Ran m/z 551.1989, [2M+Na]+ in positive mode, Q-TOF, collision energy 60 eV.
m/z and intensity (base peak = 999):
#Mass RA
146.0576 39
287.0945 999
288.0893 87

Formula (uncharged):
C12H16N4OS
Present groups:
amide, pyrazole, thiazole
Name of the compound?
N-methyl-1-(propan-2-yl)-N-[(1,3-thiazol-4-yl)methyl]-1H-pyrazole-3-carboxamide
Give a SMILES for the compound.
CC(C)n1ccc(C(=O)N(C)Cc2cscn2)n1
